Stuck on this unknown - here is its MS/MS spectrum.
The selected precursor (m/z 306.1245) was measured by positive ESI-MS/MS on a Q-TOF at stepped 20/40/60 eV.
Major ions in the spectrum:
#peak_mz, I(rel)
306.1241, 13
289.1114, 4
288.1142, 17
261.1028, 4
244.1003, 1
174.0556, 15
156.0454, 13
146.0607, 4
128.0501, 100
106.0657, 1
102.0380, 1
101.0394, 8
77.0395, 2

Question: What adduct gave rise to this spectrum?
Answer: [M+H]+
Question: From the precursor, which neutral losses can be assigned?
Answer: H2O (water) to 288.1142
Question: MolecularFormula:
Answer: C18H15N3O2
Question: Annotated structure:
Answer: NC(=O)Cc1ccc(NC(=O)c2nccc3ccccc23)cc1
Question: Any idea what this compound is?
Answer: N-[4-(carbamoylmethyl)phenyl]isoquinoline-1-carboxamide
